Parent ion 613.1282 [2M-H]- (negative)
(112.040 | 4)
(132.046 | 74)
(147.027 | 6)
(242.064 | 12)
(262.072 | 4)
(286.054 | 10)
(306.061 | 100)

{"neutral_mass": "307.0678", "formula": "C15H14FNO3S", "fragments": "306.061 C15H13FNO3S-; 242.064 C14H12NOS-; 147.027 C9H7S-; 132.046 C5H7FNO2-; 112.040 C5H6NO2-", "smiles": "O=C(Cc1csc2ccccc12)N1CCC(F)(C(=O)O)C1", "instrument": "Bruker timsTOF Pro 2", "collision_energy": "40 eV", "ccs": "229.1"}
